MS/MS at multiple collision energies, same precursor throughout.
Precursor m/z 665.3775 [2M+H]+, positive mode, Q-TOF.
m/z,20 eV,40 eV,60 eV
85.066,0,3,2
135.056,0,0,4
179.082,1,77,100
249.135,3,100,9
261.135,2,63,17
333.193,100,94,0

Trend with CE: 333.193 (C17H25N4O3+) dominant early, 179.082 (C9H11N2O2+) dominant late.
Provide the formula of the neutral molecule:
C17H24N4O3
Any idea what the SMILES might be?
CC1Cc2c(C(=O)N(CCC#N)C3CCOCC3)n[nH]c2C(C)O1
Which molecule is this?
rac-(5R,7S)-N-(2-cyanoethyl)-5,7-dimethyl-N-(oxan-4-yl)-1H,4H,5H,7H-pyrano[3,4-c]pyrazole-3-carboxamide
